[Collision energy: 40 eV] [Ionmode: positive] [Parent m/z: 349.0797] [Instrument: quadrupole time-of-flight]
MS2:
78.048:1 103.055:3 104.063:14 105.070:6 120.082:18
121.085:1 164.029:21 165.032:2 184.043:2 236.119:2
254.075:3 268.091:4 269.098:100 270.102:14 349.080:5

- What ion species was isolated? [M+H]+
- Neutral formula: C15H16N4O2S2
- Resolved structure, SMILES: CN(Cc1cccc(CS(N)(=O)=O)c1)c1ncnc2ccsc12
